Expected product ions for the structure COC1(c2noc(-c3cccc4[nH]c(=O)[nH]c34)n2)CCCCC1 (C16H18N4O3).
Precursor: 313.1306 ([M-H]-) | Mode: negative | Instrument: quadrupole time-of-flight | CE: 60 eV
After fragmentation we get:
104.0374 (10%)
129.0333 (100%)
132.0339 (98%)
157.0280 (58%)
158.0367 (7%)
159.0198 (8%)
183.0305 (15%)
200.0339 (13%)
